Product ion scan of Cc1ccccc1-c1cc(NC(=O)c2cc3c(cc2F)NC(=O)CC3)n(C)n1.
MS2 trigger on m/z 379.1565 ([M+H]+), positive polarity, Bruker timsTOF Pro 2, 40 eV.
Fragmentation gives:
peak 164.0514 3 = C9H7FNO+
peak 188.1188 20 = C11H14N3+
peak 189.1105 5
peak 192.0465 100 = C10H7FNO2+
peak 379.1577 6 = C21H20FN4O2+
Ion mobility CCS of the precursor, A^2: 199.7
